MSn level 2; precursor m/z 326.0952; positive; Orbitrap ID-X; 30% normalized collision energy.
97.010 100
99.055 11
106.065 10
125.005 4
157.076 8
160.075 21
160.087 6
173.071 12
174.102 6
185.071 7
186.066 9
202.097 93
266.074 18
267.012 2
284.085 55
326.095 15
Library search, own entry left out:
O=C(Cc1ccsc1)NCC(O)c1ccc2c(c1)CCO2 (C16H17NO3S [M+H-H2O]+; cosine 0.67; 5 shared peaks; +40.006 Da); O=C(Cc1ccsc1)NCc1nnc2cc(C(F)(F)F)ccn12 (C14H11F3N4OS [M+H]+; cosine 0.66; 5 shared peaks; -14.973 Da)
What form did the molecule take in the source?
[M+H]+
Elemental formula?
C17H15N3O2S
Formula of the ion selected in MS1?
C17H16N3O2S+
Which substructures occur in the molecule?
lactam; benzene ring; thiophene
Report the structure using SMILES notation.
c1ccccc1N1CC(c2noc(Cc3cccs3)n2)CC1=O
